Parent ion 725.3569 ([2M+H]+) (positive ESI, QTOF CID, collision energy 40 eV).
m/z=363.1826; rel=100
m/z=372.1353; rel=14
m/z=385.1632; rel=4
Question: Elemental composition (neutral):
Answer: C21H22N4O2
Question: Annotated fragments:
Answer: 363.1826 C21H23N4O2+
Question: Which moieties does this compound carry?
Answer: amide; benzene ring; pyridine; indole
Question: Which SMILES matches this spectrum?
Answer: CCCOc1ccc2[nH]cc(CCNC(=O)c3cncc4[nH]ccc34)c2c1
